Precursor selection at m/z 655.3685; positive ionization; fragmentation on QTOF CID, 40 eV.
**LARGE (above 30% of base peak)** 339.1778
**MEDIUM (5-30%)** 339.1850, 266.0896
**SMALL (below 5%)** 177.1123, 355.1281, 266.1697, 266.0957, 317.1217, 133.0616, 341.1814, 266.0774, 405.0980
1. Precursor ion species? [2M+Na]+
2. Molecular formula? C17H24N4O2
3. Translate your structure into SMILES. C(NC(=O)c1cc(C)ccc1OCc1nnc(C)n1C)C(C)C
4. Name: 2-[(4,5-dimethyl-4H-1,2,4-triazol-3-yl)methoxy]-5-methyl-N-(2-methylpropyl)benzamide
